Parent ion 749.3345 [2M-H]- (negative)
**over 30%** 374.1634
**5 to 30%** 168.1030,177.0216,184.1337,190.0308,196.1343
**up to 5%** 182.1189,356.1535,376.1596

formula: C20H26ClN3O2
rdbe: 9
smiles: C1CC(CN(CC)Cc2c[nH]nc2-c2cccc(Cl)c2)CCC1C(=O)O
instrument: Bruker timsTOF Pro 2
collision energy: 60 eV
ccs: 278.9
